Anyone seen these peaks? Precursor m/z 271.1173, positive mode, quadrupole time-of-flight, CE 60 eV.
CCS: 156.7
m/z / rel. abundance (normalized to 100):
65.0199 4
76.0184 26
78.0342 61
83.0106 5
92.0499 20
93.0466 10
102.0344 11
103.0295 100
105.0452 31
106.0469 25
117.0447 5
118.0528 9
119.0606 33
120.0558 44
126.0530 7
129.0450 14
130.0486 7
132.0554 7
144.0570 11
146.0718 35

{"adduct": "[M+H]+", "formula": "C12H13F3N4", "smiles": "N#Cc1cccnc1N1CCN(CC(F)(F)F)CC1"}
